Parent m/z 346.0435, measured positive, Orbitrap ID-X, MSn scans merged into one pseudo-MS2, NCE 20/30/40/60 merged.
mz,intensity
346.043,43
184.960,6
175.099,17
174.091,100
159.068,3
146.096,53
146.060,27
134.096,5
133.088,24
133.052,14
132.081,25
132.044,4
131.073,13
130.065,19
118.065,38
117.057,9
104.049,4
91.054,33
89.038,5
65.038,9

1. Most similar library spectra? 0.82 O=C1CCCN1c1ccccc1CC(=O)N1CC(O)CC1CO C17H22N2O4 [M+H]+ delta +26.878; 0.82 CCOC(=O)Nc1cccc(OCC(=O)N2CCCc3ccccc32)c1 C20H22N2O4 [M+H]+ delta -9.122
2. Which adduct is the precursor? [M+H]+
3. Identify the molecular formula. C17H16BrNO2
4. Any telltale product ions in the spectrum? 91.054 = benzyl/tropylium
5. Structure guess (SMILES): O=C(COc1ccc(Br)cc1)N1CCCc2ccccc21
6. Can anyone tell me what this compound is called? 1-[(4-bromophenoxy)acetyl]-1,2,3,4-tetrahydroquinoline
